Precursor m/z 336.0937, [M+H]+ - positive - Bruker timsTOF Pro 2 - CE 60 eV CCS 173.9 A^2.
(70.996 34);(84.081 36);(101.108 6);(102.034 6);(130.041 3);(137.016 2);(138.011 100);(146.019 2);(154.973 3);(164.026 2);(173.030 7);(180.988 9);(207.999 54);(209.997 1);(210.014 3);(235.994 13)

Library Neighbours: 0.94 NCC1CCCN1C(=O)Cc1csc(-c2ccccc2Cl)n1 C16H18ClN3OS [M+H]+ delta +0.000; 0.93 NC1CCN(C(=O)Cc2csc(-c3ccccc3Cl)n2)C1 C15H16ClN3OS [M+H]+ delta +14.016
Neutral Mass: 335.0859
Formula: C16H18ClN3OS
Smiles: n1c(CC(=O)N2CCC(CN)C2)csc1-c1ccccc1Cl
